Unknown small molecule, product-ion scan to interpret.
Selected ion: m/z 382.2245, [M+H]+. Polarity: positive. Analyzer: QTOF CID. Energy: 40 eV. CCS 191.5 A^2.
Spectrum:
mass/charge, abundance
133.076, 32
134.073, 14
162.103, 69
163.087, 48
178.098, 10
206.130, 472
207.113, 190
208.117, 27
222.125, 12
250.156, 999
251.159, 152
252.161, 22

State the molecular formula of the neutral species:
C21H27N5O2
SMILES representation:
CCn1nc(C(=O)NCCn2c(C)nc3ccccc32)c2c1C(C)OC(C)C2
